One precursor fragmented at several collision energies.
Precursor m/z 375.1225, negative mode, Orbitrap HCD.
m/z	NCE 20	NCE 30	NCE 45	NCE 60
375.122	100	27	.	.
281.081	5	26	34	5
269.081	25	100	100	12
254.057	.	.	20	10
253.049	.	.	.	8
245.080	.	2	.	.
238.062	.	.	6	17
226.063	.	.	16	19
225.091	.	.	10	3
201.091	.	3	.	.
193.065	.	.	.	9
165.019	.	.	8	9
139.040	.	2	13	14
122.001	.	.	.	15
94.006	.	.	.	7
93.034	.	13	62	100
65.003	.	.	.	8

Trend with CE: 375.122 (C23H19O5-) dominant early, 93.034 (C6H5O-) dominant late.
ADDUCT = [M-H]-
FORMULA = C23H20O5
CLASS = Linear diarylheptanoids
SMILES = COc1cc(O)c(Cc2ccccc2O)c(O)c1C(=O)C=Cc1ccccc1
NAME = 2',4'-dihydroxy-3'-(2-hydroxy benzyl)-6'-methoxy chalcone
